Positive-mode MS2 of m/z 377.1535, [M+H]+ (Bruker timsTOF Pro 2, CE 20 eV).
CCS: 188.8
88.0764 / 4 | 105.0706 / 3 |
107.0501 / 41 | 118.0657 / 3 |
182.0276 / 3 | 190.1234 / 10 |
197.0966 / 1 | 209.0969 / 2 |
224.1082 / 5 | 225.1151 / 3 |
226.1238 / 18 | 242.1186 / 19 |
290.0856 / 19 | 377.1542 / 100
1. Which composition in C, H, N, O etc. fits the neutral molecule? C19H24N2O4S
2. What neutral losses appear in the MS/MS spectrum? C4H9NO (morpholine) to 290.0856
3. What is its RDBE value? 9
4. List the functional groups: phenol; secondary amine; sulfonamide; benzene ring; morpholine
5. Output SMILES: O=S(=O)(Cc1ccccc1CNCc1cccc(O)c1)N1CCOCC1
